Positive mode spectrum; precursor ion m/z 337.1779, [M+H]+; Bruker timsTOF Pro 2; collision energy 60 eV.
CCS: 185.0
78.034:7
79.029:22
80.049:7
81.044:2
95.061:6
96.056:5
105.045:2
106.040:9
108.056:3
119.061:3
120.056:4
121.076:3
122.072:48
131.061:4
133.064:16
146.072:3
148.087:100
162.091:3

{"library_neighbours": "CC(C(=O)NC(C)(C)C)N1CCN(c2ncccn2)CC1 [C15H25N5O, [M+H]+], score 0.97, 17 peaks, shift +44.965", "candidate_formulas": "C18H20N6O (+2.3 ppm), C16H30FO2PS (+5.4 ppm), C22H24O3 (-5.7 ppm), C13H26FN4O3P (-6.0 ppm); 39 CHNOPSFCl formulas within 10 ppm", "formula": "C18H20N6O", "smiles": "c1(-c2ccccc2)noc(C(C)N2CCN(c3ncccn3)CC2)n1"}
